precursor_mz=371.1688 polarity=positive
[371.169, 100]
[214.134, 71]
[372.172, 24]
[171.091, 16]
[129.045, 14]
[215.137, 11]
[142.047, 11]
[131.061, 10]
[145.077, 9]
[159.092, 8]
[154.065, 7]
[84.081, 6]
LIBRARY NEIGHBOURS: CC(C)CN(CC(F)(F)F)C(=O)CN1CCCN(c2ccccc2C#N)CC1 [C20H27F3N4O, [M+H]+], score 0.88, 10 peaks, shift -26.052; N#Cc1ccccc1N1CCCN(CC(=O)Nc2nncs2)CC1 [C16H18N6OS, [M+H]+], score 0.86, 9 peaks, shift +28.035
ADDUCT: [M+H]+
FORMULA: C20H20F2N4O
FRAGMENTS: 214.134 C13H16N3+, 171.091 C11H11N2+, 159.092 C10H11N2+, 142.047 C7H6F2N+, 129.045 C8H5N2+
SMILES: N#Cc1ccccc1N1CCCN(CC(=O)Nc2ccc(F)c(F)c2)CC1
INSTRUMENT: Bruker timsTOF Pro 2
COLLISION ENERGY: stepped 20/40/60 eV
CCS: 188.2
